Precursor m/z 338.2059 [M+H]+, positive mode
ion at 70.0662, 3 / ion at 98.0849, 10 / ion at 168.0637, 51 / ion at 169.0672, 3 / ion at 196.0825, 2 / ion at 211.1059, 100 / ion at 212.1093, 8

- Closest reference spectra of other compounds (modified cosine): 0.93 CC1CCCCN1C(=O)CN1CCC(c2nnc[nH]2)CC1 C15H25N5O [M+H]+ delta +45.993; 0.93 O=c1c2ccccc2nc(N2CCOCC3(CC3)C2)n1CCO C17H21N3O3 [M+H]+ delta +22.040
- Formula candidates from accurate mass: C15H26F3N3O2 (+2.7 ppm), C15H32ClN3OS (+9.4 ppm), C13H25F6N3 (+10.0 ppm); 27 CHNOPSFCl formulas within 10 ppm
- Anyone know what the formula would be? C15H26F3N3O2
- Note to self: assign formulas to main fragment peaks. 211.1059 C8H14F3N2O+, 168.0637 C6H9F3NO+, 98.0849 C5H10N2+
- Functional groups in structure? amide; alcohol; tertiary amine; piperidine; piperazine; trifluoromethyl
- Annotated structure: C1CN(CC(O)C(F)(F)F)CCN1CC(=O)N1CCCCC1C
- Instrument: Bruker timsTOF Pro 2
- CE: 40 eV
- Collision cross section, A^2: 181.5
